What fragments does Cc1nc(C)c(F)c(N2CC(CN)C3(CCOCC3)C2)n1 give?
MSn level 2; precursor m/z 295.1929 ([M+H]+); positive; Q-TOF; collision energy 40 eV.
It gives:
	{"mz": 79.0549, "i": 3}
	{"mz": 81.0699, "i": 2}
	{"mz": 97.0652, "i": 2}
	{"mz": 110.0974, "i": 3}
	{"mz": 127.0674, "i": 14}
	{"mz": 142.0783, "i": 41}
	{"mz": 154.0785, "i": 33}
	{"mz": 192.0936, "i": 3}
	{"mz": 206.1091, "i": 4}
	{"mz": 207.1169, "i": 9}
	{"mz": 208.1241, "i": 5}
	{"mz": 220.1241, "i": 5}
	{"mz": 236.1203, "i": 3}
	{"mz": 266.1672, "i": 5}
	{"mz": 278.1655, "i": 5}
	{"mz": 295.1933, "i": 100}
